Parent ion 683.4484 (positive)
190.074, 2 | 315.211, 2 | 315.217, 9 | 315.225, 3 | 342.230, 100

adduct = [2M+H]+
neutral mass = 341.2216
formula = C19H27N5O
smiles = CCC(C)(C)C1CCC(NC(=O)c2ccnc(-n3cncn3)c2)CC1
instrument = Bruker timsTOF Pro 2
collision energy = 60 eV
ccs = 294.2
